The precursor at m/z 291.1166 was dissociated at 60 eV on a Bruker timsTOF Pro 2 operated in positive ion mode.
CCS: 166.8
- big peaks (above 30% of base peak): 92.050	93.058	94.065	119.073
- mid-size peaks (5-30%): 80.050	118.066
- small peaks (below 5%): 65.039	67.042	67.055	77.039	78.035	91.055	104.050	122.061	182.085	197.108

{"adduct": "[M+H]+", "formula": "C15H18N2O2S", "smiles": "CCS(=O)(=O)c1ccc(N(C)Cc2cccnc2)cc1", "name": "4-(ethanesulfonyl)-N-methyl-N-[(pyridin-3-yl)methyl]aniline"}
